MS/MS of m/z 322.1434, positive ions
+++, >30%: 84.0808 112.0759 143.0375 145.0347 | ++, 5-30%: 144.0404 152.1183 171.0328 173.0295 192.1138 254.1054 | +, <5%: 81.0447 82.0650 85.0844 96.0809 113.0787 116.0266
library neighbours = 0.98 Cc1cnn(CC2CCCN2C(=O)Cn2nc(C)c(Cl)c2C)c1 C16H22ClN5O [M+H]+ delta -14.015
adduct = [M+H]+
formula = C15H20ClN5O
fragments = 143.0375 C6H8ClN2+; 112.0759 C6H10NO+; 84.0808 C5H10N+
smiles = Cc1nn(CC(=O)N2CCCC2Cn2cccn2)c(C)c1Cl
name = 2-(4-chloro-3,5-dimethyl-1H-pyrazol-1-yl)-1-{2-[(1H-pyrazol-1-yl)methyl]pyrrolidin-1-yl}ethan-1-one
instrument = Bruker timsTOF Pro 2
collision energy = 40 eV
ccs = 167.9
